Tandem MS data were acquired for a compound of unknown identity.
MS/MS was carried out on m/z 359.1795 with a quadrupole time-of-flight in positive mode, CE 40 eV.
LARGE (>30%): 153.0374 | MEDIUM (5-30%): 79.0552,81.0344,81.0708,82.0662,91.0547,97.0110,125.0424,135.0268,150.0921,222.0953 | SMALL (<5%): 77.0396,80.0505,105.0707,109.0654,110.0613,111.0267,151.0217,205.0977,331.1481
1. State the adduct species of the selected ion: [M+H]+
2. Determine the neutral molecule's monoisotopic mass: 358.1715
3. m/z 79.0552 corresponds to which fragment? C6H7+
4. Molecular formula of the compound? C20H26N2O2S
5. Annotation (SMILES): CCc1c(C(=O)N2CC3(C2)CN(C(=O)C2CC24CCC4)C3)csc1C
